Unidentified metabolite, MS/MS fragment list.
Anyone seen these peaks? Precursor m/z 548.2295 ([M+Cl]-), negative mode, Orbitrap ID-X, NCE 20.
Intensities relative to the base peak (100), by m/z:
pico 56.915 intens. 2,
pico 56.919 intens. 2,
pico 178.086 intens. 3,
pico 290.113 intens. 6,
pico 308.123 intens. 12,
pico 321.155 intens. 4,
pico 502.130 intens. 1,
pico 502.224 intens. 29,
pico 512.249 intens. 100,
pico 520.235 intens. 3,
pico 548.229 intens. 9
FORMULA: C26H35N5O6
SMILES: c1cc(O)ccc1CC(N)C(=O)NC(C)C(=O)NCC(=O)N(C)C(Cc1ccccc1)C(=O)NCCO
NAME: DAMGO
